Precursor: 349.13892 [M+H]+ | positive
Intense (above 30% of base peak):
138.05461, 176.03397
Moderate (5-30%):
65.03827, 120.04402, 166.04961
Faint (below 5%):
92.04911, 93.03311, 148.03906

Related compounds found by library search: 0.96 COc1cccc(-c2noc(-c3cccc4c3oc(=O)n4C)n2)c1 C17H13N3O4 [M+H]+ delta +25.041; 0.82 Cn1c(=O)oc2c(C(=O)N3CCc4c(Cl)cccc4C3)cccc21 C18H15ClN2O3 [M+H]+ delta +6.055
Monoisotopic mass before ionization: 348.1321
Empirical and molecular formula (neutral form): C17H20N2O6
Translate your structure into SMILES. C1CC(C(O)C(=O)OC)CCN1C(=O)c1cccc2c1oc(=O)n2C
Common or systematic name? methyl 2-hydroxy-2-[1-(3-methyl-2-oxo-2,3-dihydro-1,3-benzoxazole-7-carbonyl)piperidin-4-yl]acetate
Instrument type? Orbitrap ID-X
Energy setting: NCE 60
